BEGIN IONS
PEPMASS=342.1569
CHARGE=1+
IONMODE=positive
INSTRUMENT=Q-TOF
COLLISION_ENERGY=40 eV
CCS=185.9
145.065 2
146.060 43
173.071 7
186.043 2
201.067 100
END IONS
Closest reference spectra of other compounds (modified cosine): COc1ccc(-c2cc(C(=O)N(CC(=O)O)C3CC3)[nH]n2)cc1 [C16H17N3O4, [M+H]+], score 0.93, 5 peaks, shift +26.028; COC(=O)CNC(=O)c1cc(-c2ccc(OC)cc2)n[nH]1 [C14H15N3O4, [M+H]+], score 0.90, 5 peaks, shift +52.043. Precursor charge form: [M+H]+. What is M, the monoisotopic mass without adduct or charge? 341.1488. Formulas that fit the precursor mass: C14H20FN5O4 (-0.9 ppm), C17H19N5O3 (+2.4 ppm), C14H23ClF3N3O (+4.2 ppm), C10H24N5O6P (+9.4 ppm); 43 CHNOPSFCl formulas within 10 ppm. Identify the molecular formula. C17H19N5O3. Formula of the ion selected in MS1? C17H20N5O3+. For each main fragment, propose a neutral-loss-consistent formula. 201.067 C11H9N2O2+, 173.071 C10H9N2O+. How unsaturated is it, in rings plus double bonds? 11. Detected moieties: amide; methoxy; benzene ring; pyrazole. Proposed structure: CCc1noc(CN(C)C(=O)c2cc(-c3ccc(OC)cc3)n[nH]2)n1.
